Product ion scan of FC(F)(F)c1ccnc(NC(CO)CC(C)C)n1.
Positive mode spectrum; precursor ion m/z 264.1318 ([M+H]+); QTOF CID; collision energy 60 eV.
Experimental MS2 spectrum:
(67.029,20)
(79.029,3)
(90.016,4)
(94.040,100)
(102.015,16)
(106.041,3)
(117.026,77)
(129.026,7)
(144.037,41)
(147.018,5)
(156.037,5)
(164.043,5)
CCS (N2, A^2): 158.1
